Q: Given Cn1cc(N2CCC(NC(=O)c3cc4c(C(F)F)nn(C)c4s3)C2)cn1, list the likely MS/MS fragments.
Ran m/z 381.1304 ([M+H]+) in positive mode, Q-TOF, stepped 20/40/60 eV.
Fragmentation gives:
BIG PEAKS (30-100%): m/z 215.0093 [C8H5F2N2OS+], 381.1304 [C16H19F2N6OS+]
MID-SIZE PEAKS (5-30%): m/z 145.9875, 150.1033, 187.0150 [C7H5F2N2S+]
SMALL PEAKS (0-5%): m/z 361.1237 [C16H18FN6OS+]
CCS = 195.4
